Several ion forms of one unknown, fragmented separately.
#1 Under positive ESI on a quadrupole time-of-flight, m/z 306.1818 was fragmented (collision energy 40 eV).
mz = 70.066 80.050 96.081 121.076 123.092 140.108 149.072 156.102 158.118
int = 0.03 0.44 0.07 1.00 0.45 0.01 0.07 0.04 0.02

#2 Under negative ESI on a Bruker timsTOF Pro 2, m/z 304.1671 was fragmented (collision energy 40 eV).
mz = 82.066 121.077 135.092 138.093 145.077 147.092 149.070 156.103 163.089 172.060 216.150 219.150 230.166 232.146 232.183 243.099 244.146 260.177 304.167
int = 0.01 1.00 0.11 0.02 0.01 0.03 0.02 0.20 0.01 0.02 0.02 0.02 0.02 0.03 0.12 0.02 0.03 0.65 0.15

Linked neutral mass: 305.1745 from 306.1818 as [M+H]+; 305.1744 from 304.1671 as [M-H]-
1. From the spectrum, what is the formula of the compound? C16H23N3O3
2. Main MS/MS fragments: from the [M-H]- precursor, 260.177 C15H22N3O-; 244.146 C14H18N3O-; 232.183 C14H22N3-; 156.103 C8H14NO2-; 121.077 C7H9N2-
3. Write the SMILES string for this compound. C1C(CCC(=O)O)CCCN1C(=O)c1nc(C)c(C)nc1C
